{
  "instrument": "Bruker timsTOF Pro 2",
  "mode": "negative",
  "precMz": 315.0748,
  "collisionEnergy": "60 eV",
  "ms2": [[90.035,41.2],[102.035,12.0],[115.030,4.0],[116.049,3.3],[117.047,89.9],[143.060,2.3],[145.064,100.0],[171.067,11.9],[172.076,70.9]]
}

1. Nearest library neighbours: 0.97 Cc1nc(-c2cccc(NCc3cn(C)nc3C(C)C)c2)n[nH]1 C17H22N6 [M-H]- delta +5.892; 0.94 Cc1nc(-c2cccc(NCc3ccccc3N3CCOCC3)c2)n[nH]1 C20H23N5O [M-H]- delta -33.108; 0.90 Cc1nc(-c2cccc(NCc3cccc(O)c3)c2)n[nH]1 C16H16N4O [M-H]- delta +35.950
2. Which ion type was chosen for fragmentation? [M-H]-
3. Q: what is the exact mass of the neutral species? 316.0816
4. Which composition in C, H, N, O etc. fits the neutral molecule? C15H16N4S2
5. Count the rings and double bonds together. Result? 10
6. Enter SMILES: CSc1ccc(CNc2cccc(-c3n[nH]c(C)n3)c2)s1
